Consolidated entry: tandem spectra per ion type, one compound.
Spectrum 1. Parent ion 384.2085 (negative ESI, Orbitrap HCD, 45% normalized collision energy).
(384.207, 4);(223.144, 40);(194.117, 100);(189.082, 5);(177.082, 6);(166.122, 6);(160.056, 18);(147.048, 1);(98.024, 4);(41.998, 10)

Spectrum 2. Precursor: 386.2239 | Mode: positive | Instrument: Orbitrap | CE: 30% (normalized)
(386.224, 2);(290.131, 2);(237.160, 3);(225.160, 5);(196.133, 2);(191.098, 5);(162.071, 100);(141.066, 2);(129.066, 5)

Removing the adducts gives 385.2158 from 384.2085 as [M-H]-, 385.2166 from 386.2239 as [M+H]+.
Formula: C22H28FN3O2
Fragments: from the [M+H]+ precursor, 237.160 C13H21N2O2+; 225.160 C12H21N2O2+; 191.098 C11H12FN2+; 162.071 C10H9FN+; 129.066 C5H9N2O2+
Class: Indoles
Smiles: C1CCCCC(NC(=O)C2CC(=O)N(CCc3c[nH]c4ccc(F)cc34)C2)C1
